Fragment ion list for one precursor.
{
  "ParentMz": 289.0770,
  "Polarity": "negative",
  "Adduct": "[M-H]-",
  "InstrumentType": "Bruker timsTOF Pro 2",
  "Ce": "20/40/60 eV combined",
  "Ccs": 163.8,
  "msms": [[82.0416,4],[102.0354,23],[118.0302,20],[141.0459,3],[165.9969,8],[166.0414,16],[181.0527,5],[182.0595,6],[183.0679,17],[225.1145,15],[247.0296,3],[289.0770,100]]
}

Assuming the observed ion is [M-H]-, M is 289.0770 + 1.0073 = 290.0843 Da.
With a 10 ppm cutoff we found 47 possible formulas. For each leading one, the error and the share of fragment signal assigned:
C13H14N4O2S +1.8 ppm, 100%
C11H19N2O3PS -3.9 ppm, 97%
C12H19ClN2O2S -4.5 ppm, 90%
C14H15N2O3P +7.7 ppm, 88%
Fragment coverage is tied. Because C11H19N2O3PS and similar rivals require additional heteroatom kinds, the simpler C13H14N4O2S is chosen (+1.8 ppm; RDBE 9).
Fragment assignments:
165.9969 C7H4NO2S-, loss of C6H9N3
102.0354 C7H4N-, loss of C6H9N3O2S
82.0416 C3H4N3-, loss of C10H9NO2S
Fragments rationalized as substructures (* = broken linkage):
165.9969 *S(=O)(=O)c1ccc(C#N)cc1
102.0354 *c1ccc(C#N)cc1
82.0416 *Nc1ccnn1*
It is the C13H14N4O2S compound drawn as CC(C)n1nccc1NS(=O)(=O)c1ccc(C#N)cc1.
